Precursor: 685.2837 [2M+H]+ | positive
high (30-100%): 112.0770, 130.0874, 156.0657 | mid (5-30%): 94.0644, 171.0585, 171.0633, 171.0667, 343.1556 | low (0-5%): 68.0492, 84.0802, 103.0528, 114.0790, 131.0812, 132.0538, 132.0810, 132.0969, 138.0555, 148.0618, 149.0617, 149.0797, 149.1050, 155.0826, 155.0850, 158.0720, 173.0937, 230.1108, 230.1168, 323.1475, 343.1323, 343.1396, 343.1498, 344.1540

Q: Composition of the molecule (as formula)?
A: C16H20F2N2O4
Q: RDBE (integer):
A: 7
Q: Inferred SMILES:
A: CC(NC(=O)N1CCC(C(=O)O)CC1)c1cccc(OC(F)F)c1
Q: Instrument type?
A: Bruker timsTOF Pro 2
Q: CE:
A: 60 eV
Q: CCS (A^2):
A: 247.2
